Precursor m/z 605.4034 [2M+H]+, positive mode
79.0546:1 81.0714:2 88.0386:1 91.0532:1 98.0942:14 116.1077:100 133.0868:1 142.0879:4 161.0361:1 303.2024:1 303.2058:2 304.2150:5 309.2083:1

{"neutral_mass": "302.1994", "formula": "C18H26N2O2", "smiles": "O=C(NC1CCC(c2ccccc2)C1)N1CCCC(CO)C1", "instrument": "Bruker timsTOF Pro 2", "collision_energy": "60 eV", "ccs": "248.4"}
